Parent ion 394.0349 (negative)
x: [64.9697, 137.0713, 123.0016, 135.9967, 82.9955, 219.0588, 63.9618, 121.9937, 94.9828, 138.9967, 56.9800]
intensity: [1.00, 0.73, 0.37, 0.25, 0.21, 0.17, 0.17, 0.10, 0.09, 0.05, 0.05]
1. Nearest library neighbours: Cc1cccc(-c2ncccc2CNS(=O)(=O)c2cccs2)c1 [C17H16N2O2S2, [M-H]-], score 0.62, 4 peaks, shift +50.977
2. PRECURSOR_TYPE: [M-H]-
3. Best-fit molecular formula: C16H17N3O3S3
4. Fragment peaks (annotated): 219.0588 C11H11N2OS-; 137.0713 C7H9N2O-; 123.0016 C5H3N2S-; 82.9955 C4H3S-; 64.9697 HO2S-
5. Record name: 4-(5-CYCLOPENTYL-1,2,4-OXADIAZOL-3-YL)-N-[(THIOPHEN-2-YL)METHYL]THIOPHENE-2-SULFONAMIDE
6. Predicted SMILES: O=S(=O)(NCc1cccs1)c1cc(-c2noc(C3CCCC3)n2)cs1
7. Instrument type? Orbitrap ID-X
8. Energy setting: NCE 60%
